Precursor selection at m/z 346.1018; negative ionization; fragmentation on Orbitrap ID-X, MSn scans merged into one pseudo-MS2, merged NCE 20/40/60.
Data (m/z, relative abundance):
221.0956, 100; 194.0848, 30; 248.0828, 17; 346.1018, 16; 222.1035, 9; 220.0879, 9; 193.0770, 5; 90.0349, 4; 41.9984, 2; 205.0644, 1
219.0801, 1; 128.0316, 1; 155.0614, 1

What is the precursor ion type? [M-H]-. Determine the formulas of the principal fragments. 248.0828 C15H10N3O-; 221.0956 C14H11N3-; 194.0848 C13H10N2-. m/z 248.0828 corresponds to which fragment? C15H10N3O-. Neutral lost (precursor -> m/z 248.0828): C5H6S. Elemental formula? C20H17N3OS. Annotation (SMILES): Cc1ccc2nc(-c3ccc(NC(=O)Cc4cccs4)cc3)[nH]c2c1.
